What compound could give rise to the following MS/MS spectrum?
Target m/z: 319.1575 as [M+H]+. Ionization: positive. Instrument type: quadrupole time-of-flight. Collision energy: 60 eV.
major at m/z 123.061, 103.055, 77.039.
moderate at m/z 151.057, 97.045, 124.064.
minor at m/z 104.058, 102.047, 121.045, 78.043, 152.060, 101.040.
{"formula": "C16H19FN4O2", "rdbe": "9", "smiles": "Cc1cc(C(=O)N2CCC(c3nnc(N)o3)CC2)cc(C)c1F"}
